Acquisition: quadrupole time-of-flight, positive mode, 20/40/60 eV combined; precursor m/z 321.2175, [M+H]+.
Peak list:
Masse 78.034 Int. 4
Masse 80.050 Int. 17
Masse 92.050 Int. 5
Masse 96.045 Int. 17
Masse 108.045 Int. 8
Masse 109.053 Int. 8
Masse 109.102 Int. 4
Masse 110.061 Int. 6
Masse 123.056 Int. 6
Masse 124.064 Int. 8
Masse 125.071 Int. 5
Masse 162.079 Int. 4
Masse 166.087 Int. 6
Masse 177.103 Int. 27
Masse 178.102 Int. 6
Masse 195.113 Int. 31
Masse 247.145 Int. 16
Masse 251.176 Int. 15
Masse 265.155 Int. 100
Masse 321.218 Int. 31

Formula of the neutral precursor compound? C18H28N2O3. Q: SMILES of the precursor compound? C(NC1CC(C)(C)OC1(C)C)c1ccnc(OC2CCOC2)c1.
